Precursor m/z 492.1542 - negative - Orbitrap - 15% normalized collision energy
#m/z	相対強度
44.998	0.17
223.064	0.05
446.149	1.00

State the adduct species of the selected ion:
[M+HCOO]-
Possible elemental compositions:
C22H26ClN3O5 (-0.2 ppm), C19H28F2N3O3PS (+0.7 ppm), C17H23F2N5O7 (-1.2 ppm), C14H31FN5O4PS2 (+4.7 ppm), C16H31Cl2N3O7 (+4.7 ppm); 103 CHNOPSFCl formulas within 5 ppm
Which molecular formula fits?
C22H26ClN3O5
Proposed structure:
COc1cc(NC(=O)Cn2c3ccc(Cl)cc3c(=O)n2C(C)(C)C)cc(OC)c1OC
